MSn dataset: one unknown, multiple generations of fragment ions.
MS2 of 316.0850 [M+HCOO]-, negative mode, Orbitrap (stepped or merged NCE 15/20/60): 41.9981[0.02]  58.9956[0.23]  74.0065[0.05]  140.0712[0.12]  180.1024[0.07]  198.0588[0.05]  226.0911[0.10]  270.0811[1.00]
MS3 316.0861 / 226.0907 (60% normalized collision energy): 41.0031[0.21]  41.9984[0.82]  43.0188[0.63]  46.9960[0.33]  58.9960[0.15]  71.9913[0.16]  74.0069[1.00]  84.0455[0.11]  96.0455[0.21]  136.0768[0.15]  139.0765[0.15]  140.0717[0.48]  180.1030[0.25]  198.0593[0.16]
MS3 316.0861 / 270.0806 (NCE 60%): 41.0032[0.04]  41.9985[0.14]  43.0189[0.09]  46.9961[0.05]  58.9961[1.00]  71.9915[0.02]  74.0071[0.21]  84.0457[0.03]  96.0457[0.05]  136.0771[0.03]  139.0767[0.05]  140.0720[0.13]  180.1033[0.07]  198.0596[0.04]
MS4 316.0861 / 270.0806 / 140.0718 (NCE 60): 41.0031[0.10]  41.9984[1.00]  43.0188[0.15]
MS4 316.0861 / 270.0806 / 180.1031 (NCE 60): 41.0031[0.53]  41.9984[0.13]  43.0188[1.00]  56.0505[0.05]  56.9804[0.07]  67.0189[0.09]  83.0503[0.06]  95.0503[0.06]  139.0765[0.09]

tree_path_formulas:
C13H18NO6S-, minus C2H2O4 gives C11H16NO2S-
C13H18NO6S-, minus CH2O2 gives C12H16NO4S-, minus C5H6O2S gives C7H10NO2-
C13H18NO6S-, minus CH2O2 gives C12H16NO4S-, minus C2H2O2S gives C10H14NO2-
What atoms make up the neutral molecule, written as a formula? C12H17NO4S. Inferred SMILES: O=C(O)C1CC(NC(=O)C2CC3CCC2O3)CS1.
